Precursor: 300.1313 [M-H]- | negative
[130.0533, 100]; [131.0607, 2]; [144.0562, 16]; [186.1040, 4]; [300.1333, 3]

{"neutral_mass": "301.1391", "formula": "C17H17F2N3", "fragments": "186.1040 C11H12N3-, 144.0562 C8H6N3-, 130.0533 C8H6N2-", "smiles": "CCC(NCc1ccc2cn[nH]c2c1)c1cc(F)ccc1F", "name": "[1-(2,5-difluorophenyl)propyl][(1H-indazol-6-yl)methyl]amine", "instrument": "Bruker timsTOF Pro 2", "collision_energy": "40 eV", "ccs": "174.6"}
